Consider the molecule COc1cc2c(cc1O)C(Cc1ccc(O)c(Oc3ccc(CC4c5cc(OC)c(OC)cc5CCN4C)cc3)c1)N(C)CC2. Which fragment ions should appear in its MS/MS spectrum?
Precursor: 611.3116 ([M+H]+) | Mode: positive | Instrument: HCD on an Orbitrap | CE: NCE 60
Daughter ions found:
above 30% of base peak:
192.102
5-30%:
143.049 / 151.075 / 175.075 / 175.099 / 177.078 / 189.091 / 206.117
